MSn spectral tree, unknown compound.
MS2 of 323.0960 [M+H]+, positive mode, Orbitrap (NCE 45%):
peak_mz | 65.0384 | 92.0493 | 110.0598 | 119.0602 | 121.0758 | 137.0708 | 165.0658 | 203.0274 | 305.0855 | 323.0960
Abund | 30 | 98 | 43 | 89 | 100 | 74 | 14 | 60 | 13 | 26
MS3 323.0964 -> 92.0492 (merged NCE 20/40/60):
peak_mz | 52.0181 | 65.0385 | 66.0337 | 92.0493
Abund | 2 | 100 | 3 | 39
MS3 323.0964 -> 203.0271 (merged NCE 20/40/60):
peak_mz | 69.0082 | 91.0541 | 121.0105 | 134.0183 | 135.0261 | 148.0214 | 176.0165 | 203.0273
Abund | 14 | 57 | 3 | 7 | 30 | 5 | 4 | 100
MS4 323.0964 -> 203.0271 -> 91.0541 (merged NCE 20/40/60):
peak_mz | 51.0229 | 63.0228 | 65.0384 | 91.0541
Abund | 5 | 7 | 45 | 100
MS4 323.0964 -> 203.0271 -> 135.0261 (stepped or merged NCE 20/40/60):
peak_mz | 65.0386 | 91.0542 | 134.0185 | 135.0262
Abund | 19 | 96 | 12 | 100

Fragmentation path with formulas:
C17H15N4OS+ -(C7H8N2)-> C10H7N2OS+
1. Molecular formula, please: C17H14N4OS
2. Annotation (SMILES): O=C(Nc1nc(-c2ccccc2)cs1)c1cc(C2CC2)ncn1
